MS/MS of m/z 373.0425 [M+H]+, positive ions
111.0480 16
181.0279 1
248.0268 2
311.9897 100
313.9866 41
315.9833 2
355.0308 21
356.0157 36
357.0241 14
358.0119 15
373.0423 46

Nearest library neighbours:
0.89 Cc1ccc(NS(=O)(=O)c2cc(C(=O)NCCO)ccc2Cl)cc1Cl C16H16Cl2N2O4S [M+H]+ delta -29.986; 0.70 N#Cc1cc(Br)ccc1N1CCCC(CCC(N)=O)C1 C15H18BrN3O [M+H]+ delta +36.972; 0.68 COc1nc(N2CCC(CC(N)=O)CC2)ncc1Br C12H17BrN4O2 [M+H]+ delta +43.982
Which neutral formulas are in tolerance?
C15H14ClFN2O4S (+1.5 ppm), C15H8N4O8 (+2.7 ppm), C13H19ClFO5PS (-3.0 ppm), C13H14Cl2N6OS (+6.8 ppm), C13H22ClO4PS2 (-9.0 ppm); 195 CHNOPSFCl formulas within 10 ppm
Predicted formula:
C15H14ClFN2O4S
Annotate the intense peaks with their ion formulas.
356.0157 C15H12ClFNO4S+, 355.0308 C15H13ClFN2O3S+, 311.9897 C13H8ClFNO3S+
Unsaturation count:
9
Assigned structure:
O=C(NCCO)c1ccc(Cl)c(S(=O)(=O)Nc2ccc(F)cc2)c1
Which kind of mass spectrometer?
Bruker timsTOF Pro 2
Collision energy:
20 eV
Collision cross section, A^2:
183.3
